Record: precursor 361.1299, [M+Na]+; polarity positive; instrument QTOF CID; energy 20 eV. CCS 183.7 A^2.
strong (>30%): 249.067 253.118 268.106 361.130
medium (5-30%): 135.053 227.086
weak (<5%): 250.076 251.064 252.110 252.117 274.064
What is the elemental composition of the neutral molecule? C15H22N4O3S
Canonical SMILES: CCCc1nc(CNc2ccc(C)c(S(=O)(=O)N(C)C)c2)no1
Q: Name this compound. N,N,2-trimethyl-5-{[(5-propyl-1,2,4-oxadiazol-3-yl)methyl]amino}benzene-1-sulfonamide
